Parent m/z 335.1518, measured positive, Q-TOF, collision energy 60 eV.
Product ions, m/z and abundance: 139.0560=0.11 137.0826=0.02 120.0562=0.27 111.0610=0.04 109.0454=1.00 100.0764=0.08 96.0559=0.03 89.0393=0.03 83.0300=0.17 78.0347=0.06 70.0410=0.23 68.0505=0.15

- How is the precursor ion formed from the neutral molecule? [M+H]+
- Neutral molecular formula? C16H19FN4O3
- Determine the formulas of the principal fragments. 109.0454 C7H6F+, 83.0300 C5H4F+, 70.0410 C2H4N3+
- Compound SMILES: COc1ccc(F)cc1CC(=O)N1CC(OC)CC1c1ncn[nH]1
